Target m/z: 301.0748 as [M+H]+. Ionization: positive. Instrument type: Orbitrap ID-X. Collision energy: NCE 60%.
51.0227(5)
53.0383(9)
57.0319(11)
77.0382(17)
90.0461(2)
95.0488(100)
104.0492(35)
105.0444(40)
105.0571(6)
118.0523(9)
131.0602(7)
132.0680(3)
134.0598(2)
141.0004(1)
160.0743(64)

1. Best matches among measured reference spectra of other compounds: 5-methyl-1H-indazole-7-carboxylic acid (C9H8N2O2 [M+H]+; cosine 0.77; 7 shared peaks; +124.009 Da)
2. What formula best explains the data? C14H12N4O2S
3. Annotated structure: Nc1nc(-c2ccccc2)nn1S(=O)(=O)c1ccccc1
